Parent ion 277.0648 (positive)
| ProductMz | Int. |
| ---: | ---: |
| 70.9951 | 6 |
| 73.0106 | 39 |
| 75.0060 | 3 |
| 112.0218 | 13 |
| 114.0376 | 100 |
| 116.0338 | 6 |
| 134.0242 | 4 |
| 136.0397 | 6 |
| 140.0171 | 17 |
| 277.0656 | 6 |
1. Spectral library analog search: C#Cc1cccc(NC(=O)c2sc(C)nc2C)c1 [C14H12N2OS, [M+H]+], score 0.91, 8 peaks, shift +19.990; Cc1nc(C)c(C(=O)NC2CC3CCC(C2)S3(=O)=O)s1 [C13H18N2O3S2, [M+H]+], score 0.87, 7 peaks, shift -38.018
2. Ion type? [M+H]+
3. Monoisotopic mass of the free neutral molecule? 276.0569
4. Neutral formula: C13H12N2O3S
5. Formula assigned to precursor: C13H13N2O3S+
6. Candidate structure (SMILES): Cc1nc(C)c(C(=O)Nc2ccc3c(c2)OCO3)s1
7. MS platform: Bruker timsTOF Pro 2
8. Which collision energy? 40 eV
9. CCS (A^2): 161.1
